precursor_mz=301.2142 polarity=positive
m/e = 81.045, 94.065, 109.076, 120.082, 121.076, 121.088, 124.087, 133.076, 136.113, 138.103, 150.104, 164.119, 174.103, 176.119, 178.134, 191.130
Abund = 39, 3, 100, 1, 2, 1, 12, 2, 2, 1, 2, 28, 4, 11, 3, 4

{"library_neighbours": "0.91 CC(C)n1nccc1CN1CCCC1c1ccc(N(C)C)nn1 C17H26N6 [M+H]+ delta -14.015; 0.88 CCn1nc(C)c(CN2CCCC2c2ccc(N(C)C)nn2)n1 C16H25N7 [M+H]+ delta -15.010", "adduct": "[M+H]+", "formula": "C16H24N6", "smiles": "CCn1nccc1CN1CCCC1c1ccc(N(C)C)nn1", "instrument": "Bruker timsTOF Pro 2", "collision_energy": "40 eV", "ccs": "167.4"}
